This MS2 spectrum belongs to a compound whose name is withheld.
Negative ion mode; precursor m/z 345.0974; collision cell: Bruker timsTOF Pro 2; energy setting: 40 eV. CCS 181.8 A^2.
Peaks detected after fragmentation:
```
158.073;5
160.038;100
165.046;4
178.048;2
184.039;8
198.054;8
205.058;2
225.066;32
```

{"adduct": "[M-H]-", "neutral_mass": "346.1041", "precursor_ion": "C17H12F3N4O-", "fragments": "225.066 C11H8F3N2-; 165.046 C11H5N2-", "formula": "C17H13F3N4O", "rdbe": "12", "groups": "amide; benzene ring; pyridine; pyrazole; trifluoromethyl", "smiles": "Cc1c(C(=O)Nc2cccnc2)cnn1-c1cccc(C(F)(F)F)c1"}
